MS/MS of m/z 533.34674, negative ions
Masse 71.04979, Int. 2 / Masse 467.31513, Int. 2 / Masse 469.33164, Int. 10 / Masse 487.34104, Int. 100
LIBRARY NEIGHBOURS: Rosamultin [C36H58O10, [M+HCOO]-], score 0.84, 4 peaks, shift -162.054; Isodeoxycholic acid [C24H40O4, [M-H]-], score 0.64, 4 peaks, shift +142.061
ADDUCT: [M+HCOO]-
NEUTRAL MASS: 488.3502
CANDIDATE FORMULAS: C24H49N4O4P (-1.2 ppm), C28H47F3O3 (+1.7 ppm), C30H48O5 (-3.4 ppm); 27 CHNOPSFCl formulas within 5 ppm
FORMULA: C30H48O5
RDBE: 7
CLASS: Triterpenoids
NP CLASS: Terpenoids; Triterpenoids; Ursane and Taraxastane triterpenoids
NAME: Tormentic acid
SMILES: C1(C)(O)C(C)CCC2(C(=O)O)CCC3(C)C(=CCC4C5(C)CC(O)C(O)C(C)(C)C5CCC43C)C21
REPORTED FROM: Eriobotrya japonica, Musanga cecropioides, Perilla frutescens, Sanguisorba officinalis and others
INSTRUMENT: Orbitrap ID-X, MSn scans merged into one pseudo-MS2
COLLISION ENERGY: merged NCE 15/20/40/60
